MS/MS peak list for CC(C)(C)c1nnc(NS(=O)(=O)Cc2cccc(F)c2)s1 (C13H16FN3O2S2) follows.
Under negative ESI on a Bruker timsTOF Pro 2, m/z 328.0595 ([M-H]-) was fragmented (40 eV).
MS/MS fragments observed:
minor: m/z 72.987	97.982	112.022	139.021	170.992
moderate: m/z 95.032	109.046	149.051
major: m/z 103.969	155.053	213.014
